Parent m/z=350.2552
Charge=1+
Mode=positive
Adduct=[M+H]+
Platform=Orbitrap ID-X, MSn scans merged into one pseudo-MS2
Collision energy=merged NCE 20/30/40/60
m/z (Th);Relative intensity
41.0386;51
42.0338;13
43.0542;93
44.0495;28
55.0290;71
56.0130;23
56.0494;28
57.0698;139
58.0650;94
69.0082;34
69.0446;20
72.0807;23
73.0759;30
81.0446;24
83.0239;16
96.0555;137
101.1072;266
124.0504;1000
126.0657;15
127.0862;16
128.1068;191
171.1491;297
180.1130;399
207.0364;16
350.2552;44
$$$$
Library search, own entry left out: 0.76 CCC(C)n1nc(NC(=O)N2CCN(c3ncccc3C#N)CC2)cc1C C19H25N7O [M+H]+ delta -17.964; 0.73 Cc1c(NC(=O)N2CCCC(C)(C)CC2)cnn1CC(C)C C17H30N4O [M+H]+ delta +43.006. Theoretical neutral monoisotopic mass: 349.2478. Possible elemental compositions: C18H31N5O2 (+0.4 ppm), C18H39NOS2 (+1.8 ppm), C15H32FN5O3 (-2.8 ppm), C13H32ClN9 (+2.9 ppm), C16H36N3O3P (-4.3 ppm); 7 CHNOPSFCl formulas within 5 ppm. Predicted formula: C18H31N5O2. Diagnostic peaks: 57.0698 = butyl cation. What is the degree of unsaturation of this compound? 6. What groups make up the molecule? amide; urea; pyrazole. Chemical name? N-[1-(butan-2-yl)-5-methyl-1H-pyrazol-3-yl]-4-(2-methylpropanoyl)-1,4-diazepane-1-carboxamide. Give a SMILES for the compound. CCC(C)n1nc(NC(=O)N2CCCN(C(=O)C(C)C)CC2)cc1C.
